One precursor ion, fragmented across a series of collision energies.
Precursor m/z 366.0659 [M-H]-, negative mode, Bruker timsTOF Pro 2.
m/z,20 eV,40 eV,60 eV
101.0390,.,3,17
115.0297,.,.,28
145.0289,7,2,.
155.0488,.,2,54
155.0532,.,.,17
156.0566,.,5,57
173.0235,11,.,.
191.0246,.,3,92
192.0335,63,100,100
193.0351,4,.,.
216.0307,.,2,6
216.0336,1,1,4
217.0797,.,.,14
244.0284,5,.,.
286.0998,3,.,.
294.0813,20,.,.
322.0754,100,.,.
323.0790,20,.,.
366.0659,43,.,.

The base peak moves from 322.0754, C18H13ClN3O-, at the lowest energy to 192.0335, C9H7ClN3-, at the highest.
1. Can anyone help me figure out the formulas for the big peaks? 322.0754 C18H13ClN3O-, 294.0813 C17H13ClN3-, 192.0335 C9H7ClN3-, 173.0235 C10H5O3-, 156.0566 C9H6N3-, 101.0390 C8H5-
2. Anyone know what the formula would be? C19H14ClN3O3
3. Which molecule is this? N-[4-chloro-2-(1H-pyrazol-1-yl)phenyl]-1-oxo-3,4-dihydro-1H-2-benzopyran-3-carboxamide
4. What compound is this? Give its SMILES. O=C1OC(C(=O)Nc2ccc(Cl)cc2-n2cccn2)Cc2ccccc21
